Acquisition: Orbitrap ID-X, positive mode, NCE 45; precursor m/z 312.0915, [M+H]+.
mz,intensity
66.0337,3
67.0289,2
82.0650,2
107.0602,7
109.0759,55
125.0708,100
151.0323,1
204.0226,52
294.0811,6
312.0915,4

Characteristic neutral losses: H2O (water) to 294.0811. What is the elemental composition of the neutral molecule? C15H13N5OS. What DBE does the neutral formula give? 12. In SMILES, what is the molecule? Cc1cc(C)nc(C(=O)Nc2nc(-c3ccccn3)cs2)n1.
